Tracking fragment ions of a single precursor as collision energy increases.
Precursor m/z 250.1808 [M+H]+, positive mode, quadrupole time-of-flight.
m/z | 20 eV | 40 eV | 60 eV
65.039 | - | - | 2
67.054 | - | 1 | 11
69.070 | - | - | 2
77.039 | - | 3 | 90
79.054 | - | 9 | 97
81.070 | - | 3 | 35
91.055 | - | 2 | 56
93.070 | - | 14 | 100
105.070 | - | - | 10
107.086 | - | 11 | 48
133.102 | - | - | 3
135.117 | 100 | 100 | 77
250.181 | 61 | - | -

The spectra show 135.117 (C10H15+) as the strongest signal at low energy, with 93.070 (C7H9+) taking its place at high energy.
{"fragments": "135.117 C10H15+; 107.086 C8H11+; 93.070 C7H9+; 81.070 C6H9+; 79.054 C6H7+; 67.054 C5H7+", "formula": "C15H23NO2", "name": "N-(adamantan-1-yl)oxolane-2-carboxamide", "smiles": "O=C(NC12CC3CC(CC(C3)C1)C2)C1CCCO1"}
